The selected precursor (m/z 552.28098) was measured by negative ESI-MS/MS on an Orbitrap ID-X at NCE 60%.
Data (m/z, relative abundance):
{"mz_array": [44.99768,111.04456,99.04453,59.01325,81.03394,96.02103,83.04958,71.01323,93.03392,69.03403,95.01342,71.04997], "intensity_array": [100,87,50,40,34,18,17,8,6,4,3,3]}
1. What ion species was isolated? [M+HCOO]-
2. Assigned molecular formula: C27H41NO8
3. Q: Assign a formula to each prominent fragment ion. 111.04456 C6H7O2-; 99.04453 C5H7O2-; 81.03394 C5H5O-; 59.01325 C2H3O2-; 44.99768 CHO2-
4. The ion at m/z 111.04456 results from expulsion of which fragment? C22H35NO8
5. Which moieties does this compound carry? ester, amide, alcohol, epoxide
6. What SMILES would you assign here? CC(=O)OC(C)C=CC(=O)NC1CC(C)C(CC=C(C)C=CC2OC(C)(O)CC3(CO3)C2O)OC1C
7. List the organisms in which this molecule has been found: Burkholderia thailandensis
